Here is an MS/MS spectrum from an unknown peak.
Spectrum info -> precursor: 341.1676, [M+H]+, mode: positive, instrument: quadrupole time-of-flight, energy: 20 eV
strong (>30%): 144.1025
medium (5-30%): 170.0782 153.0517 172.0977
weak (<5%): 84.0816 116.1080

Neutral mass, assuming [M+H]+: 341.1676 - 1.0073 = 340.1603 Da.
Taking C17H22F2N2O3 from the 44 candidates at 10 ppm (+1.4 ppm error, RDBE 7).
Product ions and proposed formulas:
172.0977 C8H14NO3+, loss of C9H9F2N
170.0782 C9H10F2N+, loss of C8H13NO3
153.0517 C9H7F2+, loss of C8H16N2O3
144.1025 C7H14NO2+, loss of C10H9F2NO
84.0816 C5H10N+, loss of C12H13F2NO3
For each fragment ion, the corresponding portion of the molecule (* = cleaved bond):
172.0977 *C(=O)C(NC(=O)COC)C(C)C
170.0782 *NC1CC1c1c(F)cccc1F
153.0517 *C1CC1c1c(F)cccc1F
144.1025 *C(NC(=O)COC)C(C)C
Structure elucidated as C1(NC(=O)C(NC(=O)COC)C(C)C)CC1c1c(F)cccc1F; its formula is C17H22F2N2O3.
Other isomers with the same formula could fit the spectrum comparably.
